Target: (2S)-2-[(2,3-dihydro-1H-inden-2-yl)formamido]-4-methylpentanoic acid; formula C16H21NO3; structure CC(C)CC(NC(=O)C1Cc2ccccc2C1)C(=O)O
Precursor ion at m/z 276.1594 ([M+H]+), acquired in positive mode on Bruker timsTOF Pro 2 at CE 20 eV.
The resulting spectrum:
pk 86.097 334 "C5H12N+"
pk 117.071 999 "C9H9+"
pk 132.103 354 "C6H14NO2+"
pk 145.066 96 "C10H9O+"
pk 230.155 100 "C15H20NO+"
pk 276.161 40 "C16H22NO3+"
CCS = 164.4
